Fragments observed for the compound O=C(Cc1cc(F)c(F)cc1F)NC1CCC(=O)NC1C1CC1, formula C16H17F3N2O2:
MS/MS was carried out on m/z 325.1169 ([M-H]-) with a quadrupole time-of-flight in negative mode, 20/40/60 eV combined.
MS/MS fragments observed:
145.0272: 100%
305.1109: 44%
168.0274: 36%
125.0211: 23%
105.0148: 15%
167.0188: 11%
85.0089: 4%
CCS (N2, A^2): 172.9
